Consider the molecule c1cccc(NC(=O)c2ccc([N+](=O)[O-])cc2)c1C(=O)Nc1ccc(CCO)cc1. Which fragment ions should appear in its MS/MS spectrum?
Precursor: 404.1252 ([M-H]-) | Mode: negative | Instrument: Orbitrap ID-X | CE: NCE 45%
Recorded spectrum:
**> 30 %** 136.077 [C8H10NO-] 238.050 [C14H8NO3-]
**5–30 %** 45.993 [NO2-] 118.030 [C7H4NO-] 118.066 [C8H8N-] 122.025 [C6H4NO2-] 213.067 [C12H9N2O2-] 268.048 [C14H8N2O4-] 281.092 [C16H13N2O3-] 285.087
**≤ 5 %** 132.045 [C8H6NO-] 356.103 [C21H14N3O3-]
